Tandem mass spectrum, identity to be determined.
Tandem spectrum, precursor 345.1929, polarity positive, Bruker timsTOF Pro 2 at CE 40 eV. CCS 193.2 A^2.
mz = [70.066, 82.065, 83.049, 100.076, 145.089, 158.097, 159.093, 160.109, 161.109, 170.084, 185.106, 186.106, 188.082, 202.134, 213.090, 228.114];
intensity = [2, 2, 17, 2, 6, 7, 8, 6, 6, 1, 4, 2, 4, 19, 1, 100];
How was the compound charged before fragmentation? [M+H]+
Give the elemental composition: C18H24N4O3
In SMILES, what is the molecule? Cc1cc(C)cc(-n2nc(NC(=O)NCC3(O)CCOC3)cc2C)c1
